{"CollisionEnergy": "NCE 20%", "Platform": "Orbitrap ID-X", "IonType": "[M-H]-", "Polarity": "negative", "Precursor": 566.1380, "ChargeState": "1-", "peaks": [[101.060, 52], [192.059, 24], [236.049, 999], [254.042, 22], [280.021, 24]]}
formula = C23H29N5O8S2
class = Beta lactams
smiles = CCC=C(C(=O)NC1C(=O)N2C(C(=O)OCOC(=O)C(C)(C)C)=C(COC(N)=O)CSC12)c1csc(N)n1
name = Cefcapene pivoxil
